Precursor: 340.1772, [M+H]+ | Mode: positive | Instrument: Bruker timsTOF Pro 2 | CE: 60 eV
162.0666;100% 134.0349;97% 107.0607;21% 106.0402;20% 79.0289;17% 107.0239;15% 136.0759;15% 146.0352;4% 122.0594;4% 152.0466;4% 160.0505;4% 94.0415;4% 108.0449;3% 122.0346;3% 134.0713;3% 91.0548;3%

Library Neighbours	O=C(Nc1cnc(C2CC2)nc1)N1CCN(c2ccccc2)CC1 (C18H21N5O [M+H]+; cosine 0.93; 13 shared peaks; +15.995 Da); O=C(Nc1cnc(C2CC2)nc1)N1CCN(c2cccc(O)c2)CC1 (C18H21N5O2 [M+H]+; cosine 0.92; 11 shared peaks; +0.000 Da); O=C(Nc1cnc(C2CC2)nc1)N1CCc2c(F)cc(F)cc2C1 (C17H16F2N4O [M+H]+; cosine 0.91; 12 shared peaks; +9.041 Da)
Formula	C18H21N5O2
Fragments	162.0666 C8H8N3O+; 146.0352 C7H4N3O+; 136.0759 C8H10NO+; 134.0349 C6H4N3O+; 107.0607 C6H7N2+; 107.0239 C5H3N2O+; 106.0402 C5H4N3+; 79.0289 C4H3N2+
Rdbe	11
Smiles	O=C(Nc1cnc(C2CC2)nc1)N1CCN(c2ccc(O)cc2)CC1
